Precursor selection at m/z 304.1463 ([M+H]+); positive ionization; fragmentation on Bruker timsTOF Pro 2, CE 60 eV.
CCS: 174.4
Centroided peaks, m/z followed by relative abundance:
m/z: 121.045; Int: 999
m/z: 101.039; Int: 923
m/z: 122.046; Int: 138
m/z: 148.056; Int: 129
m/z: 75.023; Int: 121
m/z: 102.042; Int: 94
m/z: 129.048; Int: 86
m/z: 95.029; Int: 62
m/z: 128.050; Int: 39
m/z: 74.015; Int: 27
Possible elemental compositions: C16H18FN3O2 (+2.4 ppm), C14H23FNO3P (-3.1 ppm), C11H24F2NO4P (-6.9 ppm); 27 CHNOPSFCl formulas within 10 ppm. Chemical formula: C16H18FN3O2. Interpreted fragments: 148.056 C9H7FN+; 128.050 C9H6N+; 95.029 C6H4F+; 75.023 C6H3+. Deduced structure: CC(=O)N1CCN(Cc2coc(-c3cccc(F)c3)n2)CC1. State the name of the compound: 1-(4-{[2-(3-fluorophenyl)-1,3-oxazol-4-yl]methyl}piperazin-1-yl)ethan-1-one.
